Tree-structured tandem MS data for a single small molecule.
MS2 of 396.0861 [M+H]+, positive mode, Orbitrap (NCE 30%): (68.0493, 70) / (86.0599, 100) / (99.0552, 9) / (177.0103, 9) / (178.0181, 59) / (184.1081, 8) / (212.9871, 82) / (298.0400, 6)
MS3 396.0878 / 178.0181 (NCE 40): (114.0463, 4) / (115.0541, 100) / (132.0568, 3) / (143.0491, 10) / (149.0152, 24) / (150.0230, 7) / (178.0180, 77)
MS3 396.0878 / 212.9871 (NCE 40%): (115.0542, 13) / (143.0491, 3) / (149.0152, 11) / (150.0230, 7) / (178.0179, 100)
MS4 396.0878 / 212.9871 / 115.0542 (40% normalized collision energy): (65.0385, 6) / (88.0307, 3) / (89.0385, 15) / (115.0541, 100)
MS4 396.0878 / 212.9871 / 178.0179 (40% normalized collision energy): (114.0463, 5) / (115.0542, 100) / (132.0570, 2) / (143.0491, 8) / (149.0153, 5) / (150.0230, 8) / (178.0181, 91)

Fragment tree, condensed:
C18H20Cl2N3O3+, minus C8H13N3O2 gives C10H7Cl2O+, minus CCl2O gives C9H7+
C18H20Cl2N3O3+, minus C8H13N3O2 gives C10H7Cl2O+, minus Cl gives C10H7ClO+
1. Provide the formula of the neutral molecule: C18H19Cl2N3O3
2. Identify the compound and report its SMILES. CCc1nnc(C2CC(O)CN2C(=O)C2CC2c2ccc(Cl)cc2Cl)o1
